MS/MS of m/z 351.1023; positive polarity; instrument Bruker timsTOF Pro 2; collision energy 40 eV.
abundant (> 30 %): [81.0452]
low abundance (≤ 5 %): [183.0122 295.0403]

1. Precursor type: [M+H]+
2. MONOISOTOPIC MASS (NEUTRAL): 350.0946
3. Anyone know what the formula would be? C16H16ClFN4O2
4. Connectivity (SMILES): CC(C)(C)n1cc(Cn2c(-c3ccc(F)c(Cl)c3)noc2=O)cn1
